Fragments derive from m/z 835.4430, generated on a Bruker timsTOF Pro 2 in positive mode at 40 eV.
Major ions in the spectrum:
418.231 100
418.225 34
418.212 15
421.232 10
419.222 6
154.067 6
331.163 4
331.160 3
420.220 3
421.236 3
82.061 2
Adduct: [2M+H]+
Neutral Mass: 417.2198
Formula: C21H31N5O2S
Precursor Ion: C42H63N10O4S2+
Fragments: 331.160 C17H23N4OS+
Groups: amide; secondary amine; morpholine; pyrazole; thiazole
Smiles: CC(C)(C)c1ncc(CNCC2CCn3ncc(C(=O)N4CCOCC4)c3C2)s1
